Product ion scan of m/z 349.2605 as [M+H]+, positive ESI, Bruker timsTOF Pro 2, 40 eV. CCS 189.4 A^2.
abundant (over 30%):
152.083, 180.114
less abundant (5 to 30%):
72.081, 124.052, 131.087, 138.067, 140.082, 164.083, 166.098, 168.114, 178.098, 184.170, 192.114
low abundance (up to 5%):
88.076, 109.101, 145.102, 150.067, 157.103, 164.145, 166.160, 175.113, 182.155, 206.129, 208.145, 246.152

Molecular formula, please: C19H32N4O2
Fragment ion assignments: 184.170 C11H22NO+, 180.114 C9H14N3O+, 152.083 C7H10N3O+, 124.052 C5H6N3O+, 72.081 C4H10N+
Assigned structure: CCOc1ccnc(N2CCCN(CC(O)C3CCCCC3)CC2)n1
